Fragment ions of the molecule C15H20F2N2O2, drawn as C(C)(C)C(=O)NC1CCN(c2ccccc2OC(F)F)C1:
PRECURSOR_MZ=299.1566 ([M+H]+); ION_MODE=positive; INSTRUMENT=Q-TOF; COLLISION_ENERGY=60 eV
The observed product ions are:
INTENSE (above 30% of base peak) at m/z 77.0395 / 95.0296 [C6H4F+] / 97.0454 / 104.0498 [C7H6N+] / 115.0550 / 117.0702 [C9H9+] / 120.0451 / 122.0406 [C7H5FN+] / 124.0562 [C7H7FN+] / 127.0549 [C7H8FO+] / 132.0453 / 133.0524 [C8H7NO+] / 143.0735 / 144.0812 [C10H10N+] / 152.0514 / 157.0525 [C10H7NO+] / 160.0763 [C10H10NO+] / 162.0921 / 170.0609 / 172.0762 [C11H10NO+].
